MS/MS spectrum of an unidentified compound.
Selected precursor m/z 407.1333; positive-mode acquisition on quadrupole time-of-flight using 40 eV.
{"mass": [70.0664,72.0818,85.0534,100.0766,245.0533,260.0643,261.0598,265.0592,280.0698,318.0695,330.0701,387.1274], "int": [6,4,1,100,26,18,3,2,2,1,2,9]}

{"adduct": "[M+H]+", "neutral_mass": "406.1253", "precursor_ion": "C19H18F3N4O3+", "fragments": "387.1274 C19H17F2N4O3+, 100.0766 C5H10NO+, 72.0818 C4H10N+, 70.0664 C4H8N+", "neutral_losses": "FH (hydrogen fluoride) to 387.1274", "diagnostic_ions": "100.0766 = methylene-morpholinium", "formula": "C19H17F3N4O3", "rdbe": "12", "groups": "tertiary amine, benzene ring, pyridine, morpholine, trifluoromethyl", "smiles": "C1C(c2nc(-c3ccc(Oc4ccccc4C(F)(F)F)nc3)no2)OCCN1C", "name": "4-methyl-2-(3-{6-[2-(trifluoromethyl)phenoxy]pyridin-3-yl}-1,2,4-oxadiazol-5-yl)morpholine"}
